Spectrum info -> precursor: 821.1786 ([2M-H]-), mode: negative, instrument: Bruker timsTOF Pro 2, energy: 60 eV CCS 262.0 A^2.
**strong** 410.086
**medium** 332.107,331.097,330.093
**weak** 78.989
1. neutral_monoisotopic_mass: 411.0923
2. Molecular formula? C17H21N3O5S2
3. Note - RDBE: 9
4. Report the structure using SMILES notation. c1(C)ccc(C(=O)Nc2cc(S(N)(=O)=O)cc(C)c2C)cc1NS(C)(=O)=O
5. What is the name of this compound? N-(2,3-dimethyl-5-sulfamoylphenyl)-3-methanesulfonamido-4-methylbenzamide
